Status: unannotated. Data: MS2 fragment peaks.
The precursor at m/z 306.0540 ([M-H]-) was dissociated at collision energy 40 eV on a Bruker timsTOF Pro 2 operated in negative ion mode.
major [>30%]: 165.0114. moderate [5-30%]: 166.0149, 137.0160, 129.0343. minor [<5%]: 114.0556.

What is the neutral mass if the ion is [M-H]-? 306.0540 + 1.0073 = 307.0613 Da.
Mass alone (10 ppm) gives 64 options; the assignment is C15H14ClNO4, error +0.5 ppm, RDBE 9.
Sub-formulas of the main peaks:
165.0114 C9H6ClO-, loss of C6H7NO3
137.0160 C8H6Cl-, loss of C7H7NO4
129.0343 C9H5O-, loss of C6H8ClNO3
Fragmentation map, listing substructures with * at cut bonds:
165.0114 *C1=Cc2cc(Cl)ccc2OC1
129.0343 *C1=Cc2cc(*)ccc2OC1
This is 1-(6-chloro-2H-chromene-3-carbonyl)pyrrolidine-3-carboxylic acid (C15H14ClNO4): O=C(O)C1CCN(C(=O)C2=Cc3cc(Cl)ccc3OC2)C1
